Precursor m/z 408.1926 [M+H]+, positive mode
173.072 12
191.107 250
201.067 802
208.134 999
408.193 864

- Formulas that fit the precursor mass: C23H25N3O4 (+2.0 ppm), C15H29N5O6S (+3.6 ppm), C15H30ClN7O2S (-4.2 ppm), C12H29Cl2F2N9 (-9.3 ppm); 107 CHNOPSFCl formulas within 10 ppm
- Which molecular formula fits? C23H25N3O4
- Which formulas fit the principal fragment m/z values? 208.134 C12H18NO2+, 201.067 C11H9N2O2+, 191.107 C12H15O2+
- Deduced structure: COc1ccc(C2CCCN2C(=O)CCc2nc(=O)c3ccccc3[nH]2)cc1OC
- MS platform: Bruker timsTOF Pro 2
- Which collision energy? 20 eV
- CCS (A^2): 201.9
